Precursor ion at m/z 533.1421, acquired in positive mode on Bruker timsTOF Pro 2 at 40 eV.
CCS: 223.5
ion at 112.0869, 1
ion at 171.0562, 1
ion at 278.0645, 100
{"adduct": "[2M+Na]+", "formula": "C12H9N5O2", "groups": "amide, pyridine, furan", "smiles": "O=C(Nc1nnc(-c2ccco2)[nH]1)c1ccccn1"}
